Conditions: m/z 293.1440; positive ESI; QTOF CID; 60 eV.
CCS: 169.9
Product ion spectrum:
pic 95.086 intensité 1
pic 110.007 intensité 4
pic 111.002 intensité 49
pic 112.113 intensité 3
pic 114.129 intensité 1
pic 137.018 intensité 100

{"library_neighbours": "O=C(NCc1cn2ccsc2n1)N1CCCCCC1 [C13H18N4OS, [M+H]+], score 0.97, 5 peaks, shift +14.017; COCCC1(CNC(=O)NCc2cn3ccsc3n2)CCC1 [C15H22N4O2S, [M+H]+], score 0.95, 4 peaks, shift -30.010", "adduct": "[M+H]+", "neutral_mass": "292.1358", "formula": "C14H20N4OS", "fragments": "137.018 C6H5N2S+", "smiles": "O=C(NCc1cn2ccsc2n1)N1CCCCCCC1"}
